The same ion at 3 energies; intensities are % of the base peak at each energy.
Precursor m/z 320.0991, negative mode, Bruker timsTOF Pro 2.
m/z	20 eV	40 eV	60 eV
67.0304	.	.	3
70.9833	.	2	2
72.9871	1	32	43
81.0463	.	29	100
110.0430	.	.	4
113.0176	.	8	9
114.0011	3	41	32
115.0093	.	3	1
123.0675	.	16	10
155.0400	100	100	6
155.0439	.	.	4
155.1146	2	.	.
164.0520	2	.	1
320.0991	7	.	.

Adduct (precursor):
[M-H]-
What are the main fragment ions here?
155.0400 C5H7N4S-; 123.0675 C5H7N4-
From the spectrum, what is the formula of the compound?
C14H16FN5OS
Canonical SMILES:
Nc1nnc(SCCC(=O)Nc2cccc(F)c2)n1C1CC1
